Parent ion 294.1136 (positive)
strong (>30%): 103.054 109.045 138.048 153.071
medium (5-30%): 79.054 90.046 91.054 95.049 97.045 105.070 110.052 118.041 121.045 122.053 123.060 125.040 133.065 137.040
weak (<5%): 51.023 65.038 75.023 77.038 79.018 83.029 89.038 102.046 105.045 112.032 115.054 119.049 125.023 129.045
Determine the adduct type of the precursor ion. [M+H]+. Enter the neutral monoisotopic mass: 293.1063. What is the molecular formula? C15H16FNO4. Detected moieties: carboxylic acid; methoxy; secondary amine; benzene ring; furan; aryl fluoride. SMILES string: COc1ccc(C(C)NCc2ccc(C(=O)O)o2)cc1F. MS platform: Orbitrap ID-X. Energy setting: NCE 60%.
